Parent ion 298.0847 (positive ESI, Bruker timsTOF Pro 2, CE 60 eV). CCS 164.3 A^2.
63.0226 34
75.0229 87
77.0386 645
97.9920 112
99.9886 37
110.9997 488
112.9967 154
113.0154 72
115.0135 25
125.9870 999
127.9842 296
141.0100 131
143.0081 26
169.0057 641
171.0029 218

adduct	[M+H]+
neutral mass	297.0768
formula	C14H16ClNO4
groups	carboxylic acid, amide, methoxy, benzene ring, piperidine, aryl chloride
smiles	COc1ccc(C(=O)N2CCC(C(=O)O)CC2)c(Cl)c1
name	1-(2-chloro-4-methoxybenzoyl)piperidine-4-carboxylic acid
